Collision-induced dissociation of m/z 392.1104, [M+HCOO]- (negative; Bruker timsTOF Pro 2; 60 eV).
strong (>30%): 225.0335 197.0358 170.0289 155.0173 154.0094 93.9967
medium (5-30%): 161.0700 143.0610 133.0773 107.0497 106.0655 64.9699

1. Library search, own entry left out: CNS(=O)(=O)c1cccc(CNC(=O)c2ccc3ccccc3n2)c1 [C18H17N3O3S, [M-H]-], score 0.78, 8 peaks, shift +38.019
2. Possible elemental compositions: C14H19F2N3O3S (+2.0 ppm), C13H21ClF3NO4 (+3.1 ppm), C25H14FN (+3.4 ppm), C17H18FN3O2S (+5.2 ppm); 79 CHNOPSFCl formulas within 10 ppm
3. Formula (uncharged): C14H19F2N3O3S
4. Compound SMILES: CNS(=O)(=O)c1cccc(CNC(=O)N2CCCC2C(F)F)c1
